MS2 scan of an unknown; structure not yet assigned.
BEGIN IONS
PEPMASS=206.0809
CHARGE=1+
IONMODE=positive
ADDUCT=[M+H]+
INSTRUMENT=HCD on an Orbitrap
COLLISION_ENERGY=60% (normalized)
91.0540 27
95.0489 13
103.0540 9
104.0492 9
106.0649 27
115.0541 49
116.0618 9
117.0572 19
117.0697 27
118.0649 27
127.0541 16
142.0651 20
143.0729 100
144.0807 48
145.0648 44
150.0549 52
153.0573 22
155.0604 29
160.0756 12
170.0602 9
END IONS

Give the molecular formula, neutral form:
C11H11NO3
Structure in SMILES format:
O=C1CCCc2cc(C(=O)O)ccc2N1
